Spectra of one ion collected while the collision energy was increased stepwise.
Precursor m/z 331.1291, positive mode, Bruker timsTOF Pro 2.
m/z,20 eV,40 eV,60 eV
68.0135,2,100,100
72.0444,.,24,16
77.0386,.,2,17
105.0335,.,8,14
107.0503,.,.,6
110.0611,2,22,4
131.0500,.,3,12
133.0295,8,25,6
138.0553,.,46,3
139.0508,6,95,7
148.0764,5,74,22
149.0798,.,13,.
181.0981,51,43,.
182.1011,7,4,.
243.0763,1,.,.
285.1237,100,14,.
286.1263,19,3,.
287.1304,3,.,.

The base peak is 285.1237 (C16H17N2O3+) when the collision energy is low and 68.0135 (C3H2NO+) when it is high.
- Adduct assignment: [M+H]+
- What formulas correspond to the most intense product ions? 285.1237 C16H17N2O3+, 181.0981 C9H13N2O2+, 148.0764 C9H10NO+, 139.0508 C6H7N2O2+, 138.0553 C7H8NO2+, 133.0295 C8H5O2+, 131.0500 C9H7O+, 110.0611 C6H8NO+
- Top-ranked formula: C17H18N2O5
- Can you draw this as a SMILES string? CC(C)c1cc(C(=O)N2CCOc3ccccc3C2C(=O)O)on1
